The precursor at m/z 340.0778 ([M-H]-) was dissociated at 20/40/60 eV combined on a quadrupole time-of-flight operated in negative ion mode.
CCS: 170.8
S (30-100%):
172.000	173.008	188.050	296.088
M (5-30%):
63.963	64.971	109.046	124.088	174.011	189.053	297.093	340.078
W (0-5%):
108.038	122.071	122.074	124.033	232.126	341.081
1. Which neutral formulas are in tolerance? C14H22ClF2NS2 (+0.1 ppm), C14H16FN3O4S (+1.5 ppm), C11H21Cl2N5OS (+2.0 ppm), C11H20ClF4NO2S (+3.3 ppm), C10H20F4NO3PS (+3.8 ppm); 86 CHNOPSFCl formulas within 10 ppm
2. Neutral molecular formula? C14H16FN3O4S
3. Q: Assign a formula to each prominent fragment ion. 296.088 C13H15FN3O2S-, 188.050 C6H10N3O2S-, 173.008 C7H6FO2S-
4. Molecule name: 5-[ethyl(1-methyl-1H-pyrazol-4-yl)sulfamoyl]-3-fluoro-2-methylbenzoic acid
5. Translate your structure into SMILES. CCN(c1cnn(C)c1)S(=O)(=O)c1cc(F)c(C)c(C(=O)O)c1
